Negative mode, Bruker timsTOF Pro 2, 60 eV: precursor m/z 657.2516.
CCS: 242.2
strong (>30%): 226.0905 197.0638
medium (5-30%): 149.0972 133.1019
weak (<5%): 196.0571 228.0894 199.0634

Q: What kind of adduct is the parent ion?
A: [2M-H]-
Q: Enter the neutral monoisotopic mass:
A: 329.1297
Q: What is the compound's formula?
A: C15H23NO5S
Q: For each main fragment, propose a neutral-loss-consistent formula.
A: 226.0905 C11H16NO2S-; 197.0638 C10H13O2S-; 196.0571 C10H12O2S-; 149.0972 C10H13O-; 133.1019 C10H13-
Q: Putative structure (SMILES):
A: Cc1cc(C)c(S(=O)(=O)N(C)C(C)CO)c(C)c1CC(=O)O
